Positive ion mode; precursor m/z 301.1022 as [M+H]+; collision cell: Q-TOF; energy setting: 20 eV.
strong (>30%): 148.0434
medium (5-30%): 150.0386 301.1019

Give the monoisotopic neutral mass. 300.0944. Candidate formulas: C13H17FN2O3S (+1.8 ppm), C16H16N2O2S (+5.6 ppm), C13H14F2N2O4 (+9.2 ppm); 48 CHNOPSFCl formulas within 10 ppm. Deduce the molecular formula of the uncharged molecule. C13H17FN2O3S. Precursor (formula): C13H18FN2O3S+. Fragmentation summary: 148.0434 C5H10NO2S+. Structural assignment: C1CS(=O)(=O)CCN1CC(=O)Nc1ccc(C)c(F)c1.
